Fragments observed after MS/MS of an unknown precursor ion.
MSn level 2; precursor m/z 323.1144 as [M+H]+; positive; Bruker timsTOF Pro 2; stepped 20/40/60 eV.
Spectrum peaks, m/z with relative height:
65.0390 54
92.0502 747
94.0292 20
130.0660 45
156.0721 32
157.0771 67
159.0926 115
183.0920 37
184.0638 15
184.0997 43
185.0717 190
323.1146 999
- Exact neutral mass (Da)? 322.1066
- Which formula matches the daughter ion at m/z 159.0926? C10H11N2+
- What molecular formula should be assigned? C17H14N4O3
- Substructures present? amide; nitro; benzene ring; pyridine
- Structure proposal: O=[N+]([O-])c1cccc(NC(=O)c2cccn2Cc2cccnc2)c1
- Compound: N-(3-nitrophenyl)-1-[(pyridin-3-yl)methyl]-1H-pyrrole-2-carboxamide
